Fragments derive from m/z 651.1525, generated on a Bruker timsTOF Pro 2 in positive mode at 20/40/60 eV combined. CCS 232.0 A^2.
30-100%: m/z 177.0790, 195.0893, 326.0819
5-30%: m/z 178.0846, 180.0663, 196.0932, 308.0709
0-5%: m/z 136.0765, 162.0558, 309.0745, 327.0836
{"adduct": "[2M+H]+", "formula": "C13H15N3O5S", "smiles": "COc1ccc(CCC(=O)O)cc1NS(=O)(=O)c1cn[nH]c1"}
